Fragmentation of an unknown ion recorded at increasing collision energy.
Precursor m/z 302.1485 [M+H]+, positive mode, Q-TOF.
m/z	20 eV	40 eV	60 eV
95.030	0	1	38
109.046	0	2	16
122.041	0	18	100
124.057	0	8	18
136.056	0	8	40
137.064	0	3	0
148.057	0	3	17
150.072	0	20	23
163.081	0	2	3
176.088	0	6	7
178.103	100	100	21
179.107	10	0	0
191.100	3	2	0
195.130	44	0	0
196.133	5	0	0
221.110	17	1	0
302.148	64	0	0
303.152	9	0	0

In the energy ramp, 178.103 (C8H14F2NO+) starts as the base peak and 122.041 (C4H6F2NO+) ends as it.
Question: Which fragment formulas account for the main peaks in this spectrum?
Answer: 221.110 C12H14FN2O+; 195.130 C8H17F2N2O+; 178.103 C8H14F2NO+; 150.072 C6H10F2NO+; 148.057 C6H8F2NO+; 136.056 C5H8F2NO+; 122.041 C4H6F2NO+
Question: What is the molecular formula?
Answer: C14H18F3N3O
Question: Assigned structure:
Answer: C(NC(=O)NC1CCCN(c2ccccc2F)C1)C(F)F
Question: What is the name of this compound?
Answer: 3-(2,2-difluoroethyl)-1-[1-(2-fluorophenyl)piperidin-3-yl]urea
